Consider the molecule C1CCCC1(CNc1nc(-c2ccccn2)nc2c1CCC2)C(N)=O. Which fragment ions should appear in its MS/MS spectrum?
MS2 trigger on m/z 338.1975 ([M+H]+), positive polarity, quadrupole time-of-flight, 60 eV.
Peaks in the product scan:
BEGIN PEAKS
67.054;54,
78.034;123,
80.050;75,
81.070;54,
94.065;396,
105.045;73,
121.076;999,
196.087;915,
211.097;57,
213.114;208,
225.114;707,
239.092;129
END PEAKS
Collision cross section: 184.0
